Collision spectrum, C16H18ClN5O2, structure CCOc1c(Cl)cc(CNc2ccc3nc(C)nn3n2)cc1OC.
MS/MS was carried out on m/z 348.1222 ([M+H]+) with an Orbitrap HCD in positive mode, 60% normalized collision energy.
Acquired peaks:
171.0208:999 149.0697:254 150.0775:175 155.9972:155 169.0052:104 135.0666:65 121.0284:63 128.0024:50
